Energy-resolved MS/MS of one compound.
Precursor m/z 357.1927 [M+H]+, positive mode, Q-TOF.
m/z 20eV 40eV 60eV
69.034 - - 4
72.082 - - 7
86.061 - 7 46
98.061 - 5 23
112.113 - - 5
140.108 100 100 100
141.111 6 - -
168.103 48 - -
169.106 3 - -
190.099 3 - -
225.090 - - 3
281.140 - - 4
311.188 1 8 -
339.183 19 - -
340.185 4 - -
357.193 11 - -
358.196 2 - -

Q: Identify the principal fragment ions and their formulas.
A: 339.183 C19H23N4O2+, 168.103 C9H14NO2+, 140.108 C8H14NO+, 98.061 C5H8NO+, 86.061 C4H8NO+
Q: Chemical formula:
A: C19H24N4O3
Q: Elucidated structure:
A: c1c(NC(=O)C(C(C)C)N2CCCC2=O)n[nH]c1-c1ccccc1OC
